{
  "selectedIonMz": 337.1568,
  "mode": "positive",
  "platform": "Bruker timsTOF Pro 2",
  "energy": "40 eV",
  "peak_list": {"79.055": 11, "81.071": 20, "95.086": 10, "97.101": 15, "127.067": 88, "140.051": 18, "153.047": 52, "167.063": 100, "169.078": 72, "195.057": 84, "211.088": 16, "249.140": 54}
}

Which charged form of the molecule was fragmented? [M+H]+
Formulas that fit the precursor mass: C14H22F2N2O5 (-0.5 ppm), C11H25N6O2PS (-0.6 ppm), C17H21FN2O4 (+2.9 ppm), C11H22FN6O3P (+6.0 ppm); 52 CHNOPSFCl formulas within 10 ppm
Which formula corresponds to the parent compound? C17H21FN2O4
rdbe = 8
functional_groups: carboxylic acid; amide; benzene ring; aryl fluoride
SMILES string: CC(=O)Nc1cc(NC(=O)CC2(C(=O)O)CCCCC2)ccc1F
